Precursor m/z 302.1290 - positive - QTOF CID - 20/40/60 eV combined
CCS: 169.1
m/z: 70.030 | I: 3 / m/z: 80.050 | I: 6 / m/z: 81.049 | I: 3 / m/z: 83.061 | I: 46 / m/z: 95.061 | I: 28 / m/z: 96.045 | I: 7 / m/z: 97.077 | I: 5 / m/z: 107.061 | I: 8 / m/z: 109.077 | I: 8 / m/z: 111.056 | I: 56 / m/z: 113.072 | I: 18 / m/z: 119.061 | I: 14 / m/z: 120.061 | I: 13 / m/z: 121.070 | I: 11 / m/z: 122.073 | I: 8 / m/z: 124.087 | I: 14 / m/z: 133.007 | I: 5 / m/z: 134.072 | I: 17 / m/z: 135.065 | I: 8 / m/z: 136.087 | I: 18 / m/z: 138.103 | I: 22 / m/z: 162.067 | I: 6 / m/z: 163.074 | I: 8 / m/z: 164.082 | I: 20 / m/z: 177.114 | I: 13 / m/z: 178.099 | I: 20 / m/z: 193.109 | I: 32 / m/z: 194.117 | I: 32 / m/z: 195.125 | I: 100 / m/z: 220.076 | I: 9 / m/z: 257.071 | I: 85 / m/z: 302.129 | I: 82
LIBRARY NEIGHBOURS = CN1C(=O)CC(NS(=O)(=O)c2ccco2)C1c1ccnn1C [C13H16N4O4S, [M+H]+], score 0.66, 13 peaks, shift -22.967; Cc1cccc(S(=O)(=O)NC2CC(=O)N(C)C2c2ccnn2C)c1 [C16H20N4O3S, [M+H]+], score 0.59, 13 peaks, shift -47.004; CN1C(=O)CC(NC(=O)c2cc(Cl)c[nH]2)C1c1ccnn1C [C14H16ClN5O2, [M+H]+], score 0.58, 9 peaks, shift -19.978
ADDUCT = [M+H]+
CANDIDATE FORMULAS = C11H19N5O3S (+2.9 ppm), C9H21F2N5S2 (+3.6 ppm), C11H22ClF2N3S (+8.7 ppm); 33 CHNOPSFCl formulas within 10 ppm
FORMULA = C11H19N5O3S
SMILES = CCNS(=O)(=O)NC1CC(=O)N(C)C1c1ccnn1C
NAME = (4R,5R)-4-[(ethylsulfamoyl)amino]-1-methyl-5-(1-methyl-1H-pyrazol-5-yl)pyrrolidin-2-one
